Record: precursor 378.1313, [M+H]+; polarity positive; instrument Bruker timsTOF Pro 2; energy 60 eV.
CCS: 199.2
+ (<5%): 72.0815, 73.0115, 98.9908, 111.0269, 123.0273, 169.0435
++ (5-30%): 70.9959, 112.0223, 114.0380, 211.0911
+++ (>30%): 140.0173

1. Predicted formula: C18H23N3O2S2
2. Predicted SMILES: CCCC(NC(=O)c1sc(C)nc1C)C(=O)N1CCc2sccc2C1
3. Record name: 2,4-dimethyl-N-(1-oxo-1-{4H,5H,6H,7H-thieno[3,2-c]pyridin-5-yl}pentan-2-yl)-1,3-thiazole-5-carboxamide
